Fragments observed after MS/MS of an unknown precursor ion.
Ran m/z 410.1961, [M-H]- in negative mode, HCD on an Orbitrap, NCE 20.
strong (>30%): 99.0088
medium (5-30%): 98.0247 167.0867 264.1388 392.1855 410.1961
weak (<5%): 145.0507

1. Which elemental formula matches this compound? C24H29NO5
2. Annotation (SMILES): CCOC(=O)C(C)CC(Cc1ccc(-c2ccccc2)cc1)NC(=O)CCC(=O)O
3. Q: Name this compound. Sacubitril
